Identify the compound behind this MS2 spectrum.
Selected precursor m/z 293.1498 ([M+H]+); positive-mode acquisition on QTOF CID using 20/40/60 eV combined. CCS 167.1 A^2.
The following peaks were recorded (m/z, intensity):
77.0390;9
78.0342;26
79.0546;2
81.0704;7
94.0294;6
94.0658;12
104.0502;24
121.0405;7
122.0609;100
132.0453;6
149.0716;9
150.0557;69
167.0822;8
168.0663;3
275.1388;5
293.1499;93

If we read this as [M+H]+, the neutral should be 293.1498 - 1.0073 = 292.1425 Da.
The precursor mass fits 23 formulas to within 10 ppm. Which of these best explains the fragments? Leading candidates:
C15H20N2O4 +0.7 ppm, 100%
C9H21N6O3P +4.3 ppm, 61%
C8H17FN8O3 +6.0 ppm, 61%
C13H17FN6O -7.7 ppm, 97%
C11H16N8O2 +9.9 ppm, 100%
Fragment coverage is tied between C15H20N2O4 and C11H16N8O2; the assignment is C15H20N2O4 (+0.7 ppm, RDBE 7).
Identify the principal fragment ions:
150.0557 C8H8NO2+, loss of C7H13NO2
122.0609 C7H8NO+, loss of C8H13NO3
104.0502 C7H6N+, loss of C8H15NO4
94.0658 C6H8N+, loss of C9H13NO4
78.0342 C5H4N+, loss of C10H17NO4
Annotation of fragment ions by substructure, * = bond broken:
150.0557 *C(=O)c1ncccc1OCC
122.0609 *c1ncccc1OCC
94.0658 *NC1CCC(*)CC1
78.0342 *c1cccnc1*
Taken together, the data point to 4-(3-ethoxypyridine-2-amido)cyclohexane-1-carboxylic acid (C15H20N2O4; CCOc1cccnc1C(=O)NC1CCC(C(=O)O)CC1).
Record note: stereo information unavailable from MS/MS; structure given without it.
